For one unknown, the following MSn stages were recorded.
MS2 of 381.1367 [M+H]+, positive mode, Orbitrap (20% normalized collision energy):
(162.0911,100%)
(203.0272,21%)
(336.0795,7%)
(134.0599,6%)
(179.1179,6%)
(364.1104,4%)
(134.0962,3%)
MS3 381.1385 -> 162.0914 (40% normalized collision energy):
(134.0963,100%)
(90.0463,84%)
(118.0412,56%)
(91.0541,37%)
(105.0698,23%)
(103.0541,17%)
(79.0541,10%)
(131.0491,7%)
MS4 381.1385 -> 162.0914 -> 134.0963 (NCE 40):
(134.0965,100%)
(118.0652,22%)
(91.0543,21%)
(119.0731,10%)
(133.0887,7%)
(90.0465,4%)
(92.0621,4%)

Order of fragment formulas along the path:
C20H21N4O2S+ -(C10H9N3OS)-> C10H12NO+ -(CO)-> C9H12N+
Formula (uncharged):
C20H20N4O2S
Deduced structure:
CN(C)C(=O)c1ccc(CNC(=O)c2ncsc2Nc2ccccc2)cc1
